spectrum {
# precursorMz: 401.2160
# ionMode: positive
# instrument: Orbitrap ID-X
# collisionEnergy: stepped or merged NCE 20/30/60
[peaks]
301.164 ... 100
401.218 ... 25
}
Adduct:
[M+Na]+
So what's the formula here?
C19H30N4O4
Which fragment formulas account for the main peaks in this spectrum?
301.164 C14H22N4NaO2+
Which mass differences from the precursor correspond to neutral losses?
C5H8O2 (a Boc group, as isobutene + CO2) to 301.164
Output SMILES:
Cc1cc(OC2CCN(C(=O)C(C)NC(=O)OC(C)(C)C)CC2)nc(C)n1
